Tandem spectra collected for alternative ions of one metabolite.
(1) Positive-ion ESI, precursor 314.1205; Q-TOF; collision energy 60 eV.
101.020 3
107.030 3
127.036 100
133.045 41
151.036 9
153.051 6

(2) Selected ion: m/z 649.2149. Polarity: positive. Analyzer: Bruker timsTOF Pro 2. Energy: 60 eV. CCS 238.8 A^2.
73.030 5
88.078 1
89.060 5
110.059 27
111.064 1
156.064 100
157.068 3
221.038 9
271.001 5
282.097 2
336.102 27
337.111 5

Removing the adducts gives 313.1132 from 314.1205 as [M+H]+; 313.1128 from 649.2149 as [2M+Na]+.
1. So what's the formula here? C15H17F2NO4
2. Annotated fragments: from the [M+H]+ precursor, 153.051 C9H7F2+, 151.036 C9H5F2+, 133.045 C9H6F+, 127.036 C7H5F2+
3. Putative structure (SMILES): C(COC)N(CC(=O)O)C(=O)C1CC1c1c(F)cccc1F
